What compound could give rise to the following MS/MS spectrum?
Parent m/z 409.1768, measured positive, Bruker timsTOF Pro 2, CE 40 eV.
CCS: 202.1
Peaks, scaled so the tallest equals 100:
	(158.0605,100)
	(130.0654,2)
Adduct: [M+H]+
Formula: C23H24N2O5
Smiles: c1ccc2c(C(=O)N3CCc4cc(OC)c(OC)cc4C3CC(=O)O)cn(C)c2c1
